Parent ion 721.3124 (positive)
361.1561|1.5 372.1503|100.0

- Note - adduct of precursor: [2M+Na]+
- Suggest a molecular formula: C15H22F3N3O3
- What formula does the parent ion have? C30H44F6N6NaO6+
- Unsaturation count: 5
- Instrument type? Bruker timsTOF Pro 2
- CE: 20 eV
- Collision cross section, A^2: 257.4
